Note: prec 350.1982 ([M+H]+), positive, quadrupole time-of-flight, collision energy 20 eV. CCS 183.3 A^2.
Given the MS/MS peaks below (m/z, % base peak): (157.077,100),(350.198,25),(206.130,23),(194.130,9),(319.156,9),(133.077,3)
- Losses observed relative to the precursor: CH5N (methylamine) to 319.156
- Molecular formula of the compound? C20H23N5O
- Annotated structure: CN1C(=O)CCC(CNc2ccc3ccccc3n2)C1c1cnn(C)c1
